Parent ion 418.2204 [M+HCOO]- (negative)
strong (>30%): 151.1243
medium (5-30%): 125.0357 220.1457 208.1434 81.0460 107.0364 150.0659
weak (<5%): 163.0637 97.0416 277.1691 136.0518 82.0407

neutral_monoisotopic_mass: 373.2226
What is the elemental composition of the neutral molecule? C18H27N7O2
Annotated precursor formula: C19H28N7O4-
Annotate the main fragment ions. 220.1457 C12H18N3O-, 163.0637 C7H7N4O-, 151.1243 C9H15N2-, 150.0659 C7H8N3O-, 125.0357 C5H5N2O2-, 107.0364 C4H3N4-, 97.0416 C4H5N2O-, 81.0460 C4H5N2-
Elucidated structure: CCC(CC)n1nc(C(=O)N2Cc3nnc(C)n3CC2C(=O)NC)cc1C
Instrument: Bruker timsTOF Pro 2
CE: 60 eV
Collision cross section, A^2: 199.3
